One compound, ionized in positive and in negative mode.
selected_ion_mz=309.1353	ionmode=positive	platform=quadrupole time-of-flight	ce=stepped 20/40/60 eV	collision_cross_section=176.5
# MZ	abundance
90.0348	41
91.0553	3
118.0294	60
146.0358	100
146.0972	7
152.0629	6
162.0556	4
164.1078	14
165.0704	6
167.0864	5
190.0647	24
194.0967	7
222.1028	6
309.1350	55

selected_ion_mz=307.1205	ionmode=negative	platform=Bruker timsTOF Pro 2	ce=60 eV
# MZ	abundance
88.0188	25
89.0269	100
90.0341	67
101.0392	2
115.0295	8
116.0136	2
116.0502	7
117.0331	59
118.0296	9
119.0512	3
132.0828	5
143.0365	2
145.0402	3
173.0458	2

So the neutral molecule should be 308.1280 from 309.1353 as [M+H]+, 308.1278 from 307.1205 as [M-H]-.
formula	C17H16N4O2
fragments	from the [M-H]- precursor, 132.0828 C9H10N-, 117.0331 C8H5O-, 116.0502 C8H6N-
smiles	O=C(c1ccc2[nH]nnc2c1)N1CCOC(c2ccccc2)C1
name	5-(2-phenylmorpholine-4-carbonyl)-1H-1,2,3-benzotriazole
